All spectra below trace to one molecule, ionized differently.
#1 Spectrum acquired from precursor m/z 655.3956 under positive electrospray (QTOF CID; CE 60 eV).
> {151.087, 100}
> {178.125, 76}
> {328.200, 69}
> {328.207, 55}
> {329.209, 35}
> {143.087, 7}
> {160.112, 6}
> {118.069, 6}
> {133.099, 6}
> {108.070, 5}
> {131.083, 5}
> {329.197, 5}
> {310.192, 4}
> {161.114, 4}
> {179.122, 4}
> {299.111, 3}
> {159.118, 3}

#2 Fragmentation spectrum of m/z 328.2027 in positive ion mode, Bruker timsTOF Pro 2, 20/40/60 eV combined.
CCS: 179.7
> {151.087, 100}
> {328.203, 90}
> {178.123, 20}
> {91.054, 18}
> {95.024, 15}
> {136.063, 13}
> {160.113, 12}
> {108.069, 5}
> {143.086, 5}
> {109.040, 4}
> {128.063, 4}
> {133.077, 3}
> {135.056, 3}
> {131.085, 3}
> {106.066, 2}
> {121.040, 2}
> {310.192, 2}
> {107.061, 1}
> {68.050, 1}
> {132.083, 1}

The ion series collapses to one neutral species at 327.1942 from 655.3956 as [2M+H]+, 327.1954 from 328.2027 as [M+H]+.
Q: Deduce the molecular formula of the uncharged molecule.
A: C19H25N3O2
Q: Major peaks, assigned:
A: from the [M+H]+ precursor, 178.123 C11H16NO+; 151.087 C8H11N2O+; 136.063 C7H8N2O+; 95.024 C4H3N2O+; 91.054 C7H7+
Q: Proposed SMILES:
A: CC(C)(C)c1n[nH]cc1C(=O)N1CCC(CO)(c2ccccc2)C1
